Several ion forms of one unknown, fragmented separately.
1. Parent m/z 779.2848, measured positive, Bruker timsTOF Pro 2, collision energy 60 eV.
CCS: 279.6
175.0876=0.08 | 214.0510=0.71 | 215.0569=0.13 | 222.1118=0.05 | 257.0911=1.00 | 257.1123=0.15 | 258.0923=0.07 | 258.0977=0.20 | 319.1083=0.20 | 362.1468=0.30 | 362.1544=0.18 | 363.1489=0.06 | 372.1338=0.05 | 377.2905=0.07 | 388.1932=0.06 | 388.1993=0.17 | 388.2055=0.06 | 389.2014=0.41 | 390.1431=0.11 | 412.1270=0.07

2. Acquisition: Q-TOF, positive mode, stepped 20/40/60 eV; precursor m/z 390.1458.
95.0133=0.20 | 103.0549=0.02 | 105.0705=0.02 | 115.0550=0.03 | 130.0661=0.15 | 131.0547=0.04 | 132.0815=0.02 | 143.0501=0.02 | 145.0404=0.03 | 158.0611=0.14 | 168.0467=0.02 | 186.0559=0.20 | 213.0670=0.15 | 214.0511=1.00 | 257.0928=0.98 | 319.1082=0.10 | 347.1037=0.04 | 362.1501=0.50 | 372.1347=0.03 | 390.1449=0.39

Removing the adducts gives 389.1388 from 779.2848 as [2M+H]+, 389.1385 from 390.1458 as [M+H]+.
FORMULA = C22H19N3O4
FRAGMENTS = from the [M+H]+ precursor, 362.1501 C21H20N3O3+; 257.0928 C14H13N2O3+; 214.0511 C12H8NO3+; 186.0559 C11H8NO2+; 95.0133 C5H3O2+
SMILES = O=C(Nc1cccc(C(=O)N2CCNC(=O)C2c2ccccc2)c1)c1ccco1
